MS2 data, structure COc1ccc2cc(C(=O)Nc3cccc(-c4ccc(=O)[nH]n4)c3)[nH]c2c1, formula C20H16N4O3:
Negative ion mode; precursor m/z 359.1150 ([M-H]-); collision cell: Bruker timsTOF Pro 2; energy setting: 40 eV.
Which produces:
131.038 ... 1.00,
132.035 ... 0.02,
132.045 ... 0.03,
146.059 ... 0.03,
169.039 ... 0.02,
186.065 ... 0.02,
212.048 ... 0.14,
231.065 ... 0.03,
275.077 ... 0.04,
275.082 ... 0.17,
287.083 ... 0.03,
288.090 ... 0.25,
315.078 ... 0.14,
316.085 ... 0.36,
344.093 ... 0.16
Collision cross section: 195.5
